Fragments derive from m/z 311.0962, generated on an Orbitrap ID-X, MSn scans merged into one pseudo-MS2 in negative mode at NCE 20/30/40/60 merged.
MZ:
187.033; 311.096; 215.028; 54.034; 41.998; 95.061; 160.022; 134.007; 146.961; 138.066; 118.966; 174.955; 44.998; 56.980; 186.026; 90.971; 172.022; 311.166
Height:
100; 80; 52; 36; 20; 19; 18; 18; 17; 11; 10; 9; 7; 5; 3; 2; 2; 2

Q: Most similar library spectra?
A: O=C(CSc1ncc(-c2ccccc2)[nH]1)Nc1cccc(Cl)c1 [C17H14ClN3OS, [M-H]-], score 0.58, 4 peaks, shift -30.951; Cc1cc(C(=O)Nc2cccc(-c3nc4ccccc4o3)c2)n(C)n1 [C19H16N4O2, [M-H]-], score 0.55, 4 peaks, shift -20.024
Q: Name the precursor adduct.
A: [M-H]-
Q: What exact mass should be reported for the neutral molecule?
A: 312.1045
Q: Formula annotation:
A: C16H16N4OS
Q: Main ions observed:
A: 215.028 C11H7N2OS-; 187.033 C10H7N2S-; 41.998 CNO-
Q: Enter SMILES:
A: Cc1cc(C(=O)NCc2cccnc2-c2ccsc2)n(C)n1
